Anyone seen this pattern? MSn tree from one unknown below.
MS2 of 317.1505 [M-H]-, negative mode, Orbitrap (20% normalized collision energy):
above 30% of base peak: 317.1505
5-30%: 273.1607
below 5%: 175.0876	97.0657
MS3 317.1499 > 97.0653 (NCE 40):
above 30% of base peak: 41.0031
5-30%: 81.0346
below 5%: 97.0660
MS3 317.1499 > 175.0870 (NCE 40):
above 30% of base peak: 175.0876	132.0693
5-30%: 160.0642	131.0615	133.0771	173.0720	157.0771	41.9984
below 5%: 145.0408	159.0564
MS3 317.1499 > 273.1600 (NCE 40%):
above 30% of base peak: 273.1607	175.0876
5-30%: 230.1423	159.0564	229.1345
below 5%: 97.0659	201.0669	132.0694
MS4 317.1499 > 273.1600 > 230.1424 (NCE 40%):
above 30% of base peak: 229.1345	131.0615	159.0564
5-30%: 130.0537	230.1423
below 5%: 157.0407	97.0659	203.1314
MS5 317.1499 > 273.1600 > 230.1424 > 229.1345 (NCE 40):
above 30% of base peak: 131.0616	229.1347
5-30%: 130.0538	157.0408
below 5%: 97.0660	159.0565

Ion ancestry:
C17H21N2O4- -(C11H12N2O3)-> C6H9O-
C17H21N2O4- -(C7H10O3)-> C10H11N2O-
C17H21N2O4- -(CO2)-> C16H21N2O2- -(C2H3O)-> C14H18N2O- -(H)-> C14H17N2O-
1. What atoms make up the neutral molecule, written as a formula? C17H22N2O4
2. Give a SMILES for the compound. CC(=O)N1CCc2cc(NC(=O)CC(C)(C)CC(=O)O)ccc21
